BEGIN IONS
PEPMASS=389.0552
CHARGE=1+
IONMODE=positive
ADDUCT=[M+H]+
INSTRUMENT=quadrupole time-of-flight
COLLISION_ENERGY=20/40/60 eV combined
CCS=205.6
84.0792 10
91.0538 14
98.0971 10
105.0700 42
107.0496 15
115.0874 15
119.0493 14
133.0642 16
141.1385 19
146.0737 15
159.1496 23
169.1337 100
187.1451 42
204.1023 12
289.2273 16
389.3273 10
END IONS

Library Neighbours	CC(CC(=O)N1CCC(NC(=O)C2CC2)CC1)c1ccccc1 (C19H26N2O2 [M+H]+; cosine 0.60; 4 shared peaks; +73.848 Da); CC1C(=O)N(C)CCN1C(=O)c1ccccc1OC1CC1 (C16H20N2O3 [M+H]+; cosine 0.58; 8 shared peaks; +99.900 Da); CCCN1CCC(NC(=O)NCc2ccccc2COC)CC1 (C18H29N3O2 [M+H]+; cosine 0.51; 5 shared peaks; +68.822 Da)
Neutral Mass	388.0475
Formula	C14H14F2N4O3S2
Smiles	s1c(NC(=O)c2ccc(N3CCCS3(=O)=O)cc2C)nnc1C(F)F
